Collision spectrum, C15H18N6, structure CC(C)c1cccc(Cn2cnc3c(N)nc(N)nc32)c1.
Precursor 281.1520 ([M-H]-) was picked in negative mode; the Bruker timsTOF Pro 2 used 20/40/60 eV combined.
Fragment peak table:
281.152:100 106.029:67 239.131:42 148.050:27 132.031:5
Ion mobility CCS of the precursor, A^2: 170.0
